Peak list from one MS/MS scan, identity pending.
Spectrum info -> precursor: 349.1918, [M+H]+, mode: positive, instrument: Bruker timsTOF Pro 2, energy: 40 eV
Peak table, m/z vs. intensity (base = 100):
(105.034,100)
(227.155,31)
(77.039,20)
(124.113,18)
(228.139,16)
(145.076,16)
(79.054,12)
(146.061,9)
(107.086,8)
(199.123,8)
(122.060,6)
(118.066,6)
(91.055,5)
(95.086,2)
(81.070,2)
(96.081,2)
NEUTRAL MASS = 348.1838
PRECURSOR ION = C22H25N2O2+
FRAGMENTS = 228.139 C15H18NO+; 227.155 C15H19N2+; 146.061 C9H8NO+; 145.076 C9H9N2+; 124.113 C8H14N+; 105.034 C7H5O+; 79.054 C6H7+; 77.039 C6H5+
DIAGNOSTIC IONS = 105.034 = benzoyl; 77.039 = phenyl
FORMULA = C22H24N2O2
RDBE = 12
GROUPS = amide, benzene ring, pyrrolidine
SMILES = C12(CCC1)CC(CNC(=O)c1ccccc1)N(C(=O)c1ccccc1)C2
